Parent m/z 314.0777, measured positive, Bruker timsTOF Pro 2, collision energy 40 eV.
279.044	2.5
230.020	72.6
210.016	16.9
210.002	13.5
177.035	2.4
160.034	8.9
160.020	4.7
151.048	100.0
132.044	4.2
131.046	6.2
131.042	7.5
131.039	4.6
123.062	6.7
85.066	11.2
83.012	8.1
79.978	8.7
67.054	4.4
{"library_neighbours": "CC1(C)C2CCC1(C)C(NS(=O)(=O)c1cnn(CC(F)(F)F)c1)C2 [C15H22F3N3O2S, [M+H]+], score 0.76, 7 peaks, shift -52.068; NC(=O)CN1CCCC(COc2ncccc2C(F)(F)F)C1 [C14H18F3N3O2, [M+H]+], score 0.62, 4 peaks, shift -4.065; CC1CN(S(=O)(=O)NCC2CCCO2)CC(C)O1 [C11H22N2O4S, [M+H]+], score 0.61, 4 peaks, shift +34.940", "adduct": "[M+H]+", "formula": "C10H14F3N3O3S", "fragments": "230.020 C8H6F2N3OS+; 151.048 C5H6F3N2+; 85.066 C5H9O+; 79.978 H2NO2S+; 67.054 C5H7+", "smiles": "C1COCC1(C)NS(=O)(=O)c1cnn(CC(F)(F)F)c1", "name": "N-(3-methyloxolan-3-yl)-1-(2,2,2-trifluoroethyl)-1H-pyrazole-4-sulfonamide"}
